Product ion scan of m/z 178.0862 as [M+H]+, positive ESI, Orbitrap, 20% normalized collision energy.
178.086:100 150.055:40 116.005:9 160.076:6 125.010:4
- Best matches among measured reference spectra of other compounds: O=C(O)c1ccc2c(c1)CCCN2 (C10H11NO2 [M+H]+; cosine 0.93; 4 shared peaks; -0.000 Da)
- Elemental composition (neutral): C10H11NO2
- Annotated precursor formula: C10H12NO2+
- Identify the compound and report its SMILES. c1ccc2c(c1C(=O)O)CCCN2
